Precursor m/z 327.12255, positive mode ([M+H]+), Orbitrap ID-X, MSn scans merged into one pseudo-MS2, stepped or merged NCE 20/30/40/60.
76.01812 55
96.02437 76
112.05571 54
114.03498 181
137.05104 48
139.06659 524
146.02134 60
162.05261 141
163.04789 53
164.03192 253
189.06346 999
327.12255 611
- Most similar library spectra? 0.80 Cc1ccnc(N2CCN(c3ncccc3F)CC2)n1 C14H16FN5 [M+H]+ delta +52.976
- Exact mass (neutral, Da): 326.1155
- Which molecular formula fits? C15H14F4N4
- Write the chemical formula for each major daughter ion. 189.06346 C8H8F3N2+, 139.06659 C7H8FN2+, 96.02437 C5H3FN+
- Ring/double-bond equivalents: 9
- Molecular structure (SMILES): Fc1ccc(N2CCN(c3ccc(C(F)(F)F)cn3)CC2)nc1
- Putative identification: 1-(5-fluoropyridin-2-yl)-4-[5-(trifluoromethyl)pyridin-2-yl]piperazine
